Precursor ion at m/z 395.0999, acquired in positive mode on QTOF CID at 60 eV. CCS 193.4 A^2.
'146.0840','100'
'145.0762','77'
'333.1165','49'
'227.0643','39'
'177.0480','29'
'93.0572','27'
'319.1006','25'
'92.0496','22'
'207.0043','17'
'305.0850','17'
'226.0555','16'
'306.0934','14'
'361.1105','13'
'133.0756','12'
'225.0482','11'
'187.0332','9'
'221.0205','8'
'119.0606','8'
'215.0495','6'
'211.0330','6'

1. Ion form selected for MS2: [M+H]+
2. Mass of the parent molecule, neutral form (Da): 394.0922
3. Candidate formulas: C20H18N4OS2 (+1.1 ppm), C19H22O5S2 (+4.5 ppm), C17H20ClN4O3P (-9.0 ppm); 194 CHNOPSFCl formulas within 10 ppm
4. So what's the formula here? C20H18N4OS2
5. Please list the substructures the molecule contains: thioether, pyridine, thiophene, pyrimidine
6. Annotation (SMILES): Cc1ccc2nc(CSc3ncnc4sc5c(c34)CCCC5)cc(=O)n2c1
